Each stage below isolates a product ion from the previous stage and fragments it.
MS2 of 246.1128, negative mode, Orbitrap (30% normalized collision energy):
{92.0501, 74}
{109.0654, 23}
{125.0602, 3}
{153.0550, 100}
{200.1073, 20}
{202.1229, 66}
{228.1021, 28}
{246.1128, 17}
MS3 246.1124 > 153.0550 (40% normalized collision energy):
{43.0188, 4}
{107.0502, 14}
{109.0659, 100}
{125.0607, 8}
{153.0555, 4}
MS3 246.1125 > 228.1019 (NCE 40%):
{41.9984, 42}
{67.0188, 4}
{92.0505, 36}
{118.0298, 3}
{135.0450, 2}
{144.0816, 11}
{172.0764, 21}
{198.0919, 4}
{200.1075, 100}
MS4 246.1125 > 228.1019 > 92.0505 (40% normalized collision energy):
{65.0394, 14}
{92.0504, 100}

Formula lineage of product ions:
C14H16NO3- -(C6H7N)-> C8H9O3-
C14H16NO3- -(H2O)-> C14H14NO2- -(C8H8O2)-> C6H6N-
1. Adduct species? [M-H]-
2. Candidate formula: C14H17NO3
3. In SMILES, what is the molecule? O=C(O)C1CCCCC1C(=O)Nc1ccccc1
